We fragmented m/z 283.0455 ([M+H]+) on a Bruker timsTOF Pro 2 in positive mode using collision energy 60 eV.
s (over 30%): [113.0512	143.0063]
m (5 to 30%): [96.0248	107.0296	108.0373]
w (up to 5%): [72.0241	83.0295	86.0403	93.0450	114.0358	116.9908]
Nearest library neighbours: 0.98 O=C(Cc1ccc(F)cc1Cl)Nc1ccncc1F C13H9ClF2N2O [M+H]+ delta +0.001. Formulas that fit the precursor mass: C15H13Cl2F (+1.4 ppm), C11H8F2N4OS (-1.6 ppm), C13H9ClF2N2O (+3.8 ppm), C10H16Cl2N2OS (+7.7 ppm), C9H14O8S (-9.6 ppm); 48 CHNOPSFCl formulas within 10 ppm. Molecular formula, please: C13H9ClF2N2O. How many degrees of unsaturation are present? 9. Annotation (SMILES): O=C(Cc1c(F)cccc1Cl)Nc1ccncc1F.
